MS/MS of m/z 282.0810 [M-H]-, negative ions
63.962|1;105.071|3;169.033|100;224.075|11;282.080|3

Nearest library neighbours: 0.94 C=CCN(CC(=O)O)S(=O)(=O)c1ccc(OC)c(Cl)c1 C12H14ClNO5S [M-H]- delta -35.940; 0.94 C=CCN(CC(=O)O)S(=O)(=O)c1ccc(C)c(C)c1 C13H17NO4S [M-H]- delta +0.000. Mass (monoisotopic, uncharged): 283.0878. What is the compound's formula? C13H17NO4S. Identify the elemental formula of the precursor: C13H16NO4S-. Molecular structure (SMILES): C=CCN(CC(=O)O)S(=O)(=O)c1ccccc1CC. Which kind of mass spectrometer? Bruker timsTOF Pro 2. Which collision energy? 20/40/60 eV combined. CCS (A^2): 164.0.
